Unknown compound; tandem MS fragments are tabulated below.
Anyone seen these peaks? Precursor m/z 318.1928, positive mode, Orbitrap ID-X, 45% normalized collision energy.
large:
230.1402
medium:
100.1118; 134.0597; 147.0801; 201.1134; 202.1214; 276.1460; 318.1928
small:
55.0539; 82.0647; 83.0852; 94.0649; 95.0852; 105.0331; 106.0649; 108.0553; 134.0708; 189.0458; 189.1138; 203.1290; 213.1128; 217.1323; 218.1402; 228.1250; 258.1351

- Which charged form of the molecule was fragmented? [M+H]+
- Neutral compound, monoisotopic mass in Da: 317.1852
- Determine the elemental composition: C16H23N5O2
- Propose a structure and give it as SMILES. CC(C)OCC(=O)Nc1c(-c2cnn(C)c2)nc2n1CCCC2
